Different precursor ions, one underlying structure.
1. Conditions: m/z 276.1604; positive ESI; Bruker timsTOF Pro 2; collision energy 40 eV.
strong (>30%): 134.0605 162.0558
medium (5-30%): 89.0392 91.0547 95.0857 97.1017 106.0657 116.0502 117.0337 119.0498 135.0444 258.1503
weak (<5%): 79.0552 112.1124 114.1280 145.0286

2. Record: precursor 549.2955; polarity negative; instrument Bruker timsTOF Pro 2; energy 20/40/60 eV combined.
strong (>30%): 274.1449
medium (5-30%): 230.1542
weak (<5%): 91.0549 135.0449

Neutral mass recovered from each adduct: 275.1531 from 276.1604 as [M+H]+; 275.1514 from 549.2955 as [2M-H]-.
FORMULA	C16H21NO3
FRAGMENTS	from the [2M-H]- precursor, 274.1449 C16H20NO3-; 230.1542 C15H20NO-; 135.0449 C8H7O2-; 91.0549 C7H7-
SMILES	O=C(Cc1cccc(C(=O)O)c1)NCC1CCCCC1
